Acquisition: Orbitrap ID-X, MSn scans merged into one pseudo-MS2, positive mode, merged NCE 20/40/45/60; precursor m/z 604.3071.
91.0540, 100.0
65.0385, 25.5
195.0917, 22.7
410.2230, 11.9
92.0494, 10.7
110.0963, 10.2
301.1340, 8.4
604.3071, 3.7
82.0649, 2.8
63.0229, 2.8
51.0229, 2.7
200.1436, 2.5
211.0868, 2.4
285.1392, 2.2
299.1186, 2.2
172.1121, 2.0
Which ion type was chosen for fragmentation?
[M+H]+
Which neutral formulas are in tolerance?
C40H37N5O (0.0 ppm), C20H42F5N7O8 (-2.8 ppm), C30H51FNO4PS2 (+2.8 ppm), C30H44F3NO8 (-3.4 ppm), C25H47F6NO6S (-5.0 ppm); 184 CHNOPSFCl formulas within 5 ppm
So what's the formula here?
C40H37N5O
Ion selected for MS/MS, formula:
C40H38N5O+
Compound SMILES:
c1ccc(Cn2c(-c3ccc(OCC(C4CCNCC4)n4c(-c5ccccc5)nc5ccccc54)cc3)nc3ccccc32)cc1
Best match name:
Deltarasin
